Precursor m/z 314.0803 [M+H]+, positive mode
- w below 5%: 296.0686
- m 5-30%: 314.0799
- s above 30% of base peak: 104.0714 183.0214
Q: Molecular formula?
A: C14H16ClNO5
Q: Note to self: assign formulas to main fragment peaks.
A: 183.0214 C9H8ClO2+, 104.0714 C4H10NO2+
Q: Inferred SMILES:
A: CCN(CC(=O)O)C(=O)Cc1cc(Cl)c2c(c1)OCCO2
Q: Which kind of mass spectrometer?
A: Bruker timsTOF Pro 2
Q: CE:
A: 20 eV
